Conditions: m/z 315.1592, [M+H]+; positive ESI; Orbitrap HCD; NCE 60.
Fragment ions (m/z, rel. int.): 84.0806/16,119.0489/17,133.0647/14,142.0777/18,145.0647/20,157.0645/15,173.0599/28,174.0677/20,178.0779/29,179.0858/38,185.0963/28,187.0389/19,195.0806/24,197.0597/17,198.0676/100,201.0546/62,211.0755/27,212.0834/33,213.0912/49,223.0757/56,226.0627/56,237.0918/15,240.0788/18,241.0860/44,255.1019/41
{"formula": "C19H22O4", "smiles": "C=CC(C)(C)c1cc2cc3c(cc2oc1=O)OC(C(C)(C)O)C3", "name": "Rutamarin alcohol", "main_genus": "Ruta"}
